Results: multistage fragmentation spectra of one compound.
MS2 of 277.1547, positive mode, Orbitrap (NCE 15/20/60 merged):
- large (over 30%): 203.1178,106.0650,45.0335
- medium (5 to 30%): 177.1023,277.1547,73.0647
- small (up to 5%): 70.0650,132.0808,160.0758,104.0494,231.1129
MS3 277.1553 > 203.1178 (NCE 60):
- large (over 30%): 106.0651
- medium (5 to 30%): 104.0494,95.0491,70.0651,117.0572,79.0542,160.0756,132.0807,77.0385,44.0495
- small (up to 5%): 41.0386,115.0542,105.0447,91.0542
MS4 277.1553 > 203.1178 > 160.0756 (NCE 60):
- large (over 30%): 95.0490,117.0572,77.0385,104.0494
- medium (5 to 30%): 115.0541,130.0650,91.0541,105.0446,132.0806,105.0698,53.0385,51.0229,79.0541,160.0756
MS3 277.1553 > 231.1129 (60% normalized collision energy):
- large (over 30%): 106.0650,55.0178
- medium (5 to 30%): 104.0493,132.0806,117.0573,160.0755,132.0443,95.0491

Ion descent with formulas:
C15H21N2O3+ -(C3H6O2)-> C12H15N2O+ -(C2H5N)-> C10H10NO+
C15H21N2O3+ -(C2H6O)-> C13H15N2O2+
What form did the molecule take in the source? [M+H]+. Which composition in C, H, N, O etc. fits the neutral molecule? C15H20N2O3. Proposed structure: CCOC(C)C(=O)NC1CCN(c2ccccc2)C1=O.
